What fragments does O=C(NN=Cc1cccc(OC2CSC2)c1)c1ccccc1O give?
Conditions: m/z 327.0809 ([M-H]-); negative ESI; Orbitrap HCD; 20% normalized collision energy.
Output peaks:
strong (>30%): 327.0809
medium (5-30%): 136.0399 93.0340
weak (<5%): 145.0653
